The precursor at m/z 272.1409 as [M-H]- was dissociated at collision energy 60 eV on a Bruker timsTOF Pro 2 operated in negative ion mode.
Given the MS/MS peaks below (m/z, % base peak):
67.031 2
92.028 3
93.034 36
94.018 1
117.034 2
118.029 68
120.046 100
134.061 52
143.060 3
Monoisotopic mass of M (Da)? 273.1477. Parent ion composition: C15H18N3O2-. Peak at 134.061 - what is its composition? C8H8NO-. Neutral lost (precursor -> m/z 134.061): C7H10N2O. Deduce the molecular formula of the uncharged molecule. C15H19N3O2. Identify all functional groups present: amide; benzene ring; pyrazole. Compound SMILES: CC(C)Oc1ccc(C(C)NC(=O)c2cc[nH]n2)cc1.
